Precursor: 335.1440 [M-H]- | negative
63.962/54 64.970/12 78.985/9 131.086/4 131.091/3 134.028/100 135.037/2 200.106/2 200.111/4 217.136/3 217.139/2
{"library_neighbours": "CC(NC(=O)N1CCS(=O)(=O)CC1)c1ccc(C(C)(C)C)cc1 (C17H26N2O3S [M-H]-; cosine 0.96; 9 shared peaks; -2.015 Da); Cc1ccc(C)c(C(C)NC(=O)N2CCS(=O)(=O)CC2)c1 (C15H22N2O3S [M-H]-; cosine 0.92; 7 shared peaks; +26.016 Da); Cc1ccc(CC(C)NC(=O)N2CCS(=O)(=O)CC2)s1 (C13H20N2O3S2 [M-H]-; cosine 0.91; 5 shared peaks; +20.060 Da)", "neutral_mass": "336.1508", "formula": "C17H24N2O3S", "smiles": "CC(NC(=O)N1CCS(=O)(=O)CC1)c1ccc2c(c1)CCCC2", "name": "1,1-dioxo-N-[1-(5,6,7,8-tetrahydronaphthalen-2-yl)ethyl]-1lambda6-thiomorpholine-4-carboxamide", "instrument": "Bruker timsTOF Pro 2", "collision_energy": "40 eV", "ccs": "185.5"}
